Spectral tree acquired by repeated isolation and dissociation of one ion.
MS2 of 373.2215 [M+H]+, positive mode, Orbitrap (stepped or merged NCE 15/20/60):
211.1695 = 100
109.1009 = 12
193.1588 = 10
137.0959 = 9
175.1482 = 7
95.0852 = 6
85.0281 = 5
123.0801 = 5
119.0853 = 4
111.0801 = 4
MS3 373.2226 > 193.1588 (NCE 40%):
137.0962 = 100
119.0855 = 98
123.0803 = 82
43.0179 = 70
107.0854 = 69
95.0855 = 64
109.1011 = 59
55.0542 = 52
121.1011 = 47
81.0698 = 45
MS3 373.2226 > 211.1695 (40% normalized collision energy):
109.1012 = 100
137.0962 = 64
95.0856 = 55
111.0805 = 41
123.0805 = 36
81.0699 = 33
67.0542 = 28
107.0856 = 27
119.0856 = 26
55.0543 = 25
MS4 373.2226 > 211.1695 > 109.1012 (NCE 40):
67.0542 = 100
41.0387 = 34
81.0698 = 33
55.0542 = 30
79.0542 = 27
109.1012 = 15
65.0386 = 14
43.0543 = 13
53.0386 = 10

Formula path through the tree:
C19H33O7+ -(C6H12O6)-> C13H21O+
C19H33O7+ -(C6H10O5)-> C13H23O2+ -(C5H10O2)-> C8H13+
- Neutral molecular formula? C19H32O7
- What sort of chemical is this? Lipids and lipid-like molecules > Fatty Acyls > Fatty acyl glycosides
- Classification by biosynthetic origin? Terpenoids > Apocarotenoids
- Library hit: Megastigm-5-en-4-one 9-glucoside
- Annotation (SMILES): O(C(C)CCC1=C(C)C(=O)CCC1(C)C)C1OC(CO)C(O)C(O)C1O
